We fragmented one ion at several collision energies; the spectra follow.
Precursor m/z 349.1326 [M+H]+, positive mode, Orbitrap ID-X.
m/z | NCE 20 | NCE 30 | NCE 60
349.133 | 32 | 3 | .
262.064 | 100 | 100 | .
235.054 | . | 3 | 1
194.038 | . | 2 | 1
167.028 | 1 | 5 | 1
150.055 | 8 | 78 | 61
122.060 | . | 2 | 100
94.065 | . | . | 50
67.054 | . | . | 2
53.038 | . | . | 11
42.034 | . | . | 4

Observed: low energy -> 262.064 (C12H12N3O2S+) base peak; high energy -> 122.060 (C7H8NO+) base peak.
FRAGMENTS	262.064 C12H12N3O2S+, 150.055 C8H8NO2+, 122.060 C7H8NO+, 94.065 C6H8N+, 53.038 C4H5+
FORMULA	C16H20N4O3S
SMILES	Cc1nc(C2CC2)oc1C(=O)Nc1nc(CN2CCOCC2)cs1
